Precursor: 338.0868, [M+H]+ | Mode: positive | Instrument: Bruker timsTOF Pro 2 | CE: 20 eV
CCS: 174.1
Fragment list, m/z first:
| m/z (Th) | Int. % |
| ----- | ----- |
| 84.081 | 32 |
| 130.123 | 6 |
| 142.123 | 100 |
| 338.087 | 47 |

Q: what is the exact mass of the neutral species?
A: 337.0790
Q: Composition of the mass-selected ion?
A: C15H21BrN3O+
Q: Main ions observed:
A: 142.123 C8H16NO+, 130.123 C7H16NO+, 84.081 C5H10N+
Q: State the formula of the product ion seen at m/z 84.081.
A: C5H10N+
Q: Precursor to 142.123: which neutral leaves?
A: C7H5BrN2
Q: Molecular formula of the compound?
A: C15H20BrN3O
Q: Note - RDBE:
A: 7
Q: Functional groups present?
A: alcohol, tertiary amine, benzene ring, pyrrolidine, imidazole, aryl bromide
Q: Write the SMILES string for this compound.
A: CC(O)CC1CCCN1Cc1nc2cc(Br)ccc2[nH]1
Q: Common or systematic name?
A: 1-{1-[(5-bromo-1H-1,3-benzodiazol-2-yl)methyl]pyrrolidin-2-yl}propan-2-ol
